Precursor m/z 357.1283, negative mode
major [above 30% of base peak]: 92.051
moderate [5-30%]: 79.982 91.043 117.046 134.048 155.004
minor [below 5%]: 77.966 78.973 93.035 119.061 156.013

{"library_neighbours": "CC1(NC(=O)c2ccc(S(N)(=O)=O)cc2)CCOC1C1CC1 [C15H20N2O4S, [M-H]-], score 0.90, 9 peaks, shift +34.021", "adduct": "[M-H]-", "candidate_formulas": "C19H22N2O3S (+1.3 ppm), C12H19FN8O2S (+5.6 ppm), C15H26Cl2F2N2O (-9.6 ppm); 92 CHNOPSFCl formulas within 10 ppm", "formula": "C19H22N2O3S", "fragments": "155.004 C6H5NO2S-; 93.035 C6H5O-; 92.051 C6H6N-; 91.043 C6H5N-; 79.982 H2NO2S-; 78.973 HNO2S-; 77.966 NO2S-", "groups": "amide; sulfonamide; benzene ring", "smiles": "CC1CCCc2ccccc2C1NC(=O)c1ccc(S(N)(=O)=O)cc1", "instrument": "Bruker timsTOF Pro 2", "collision_energy": "60 eV", "ccs": "200.4"}
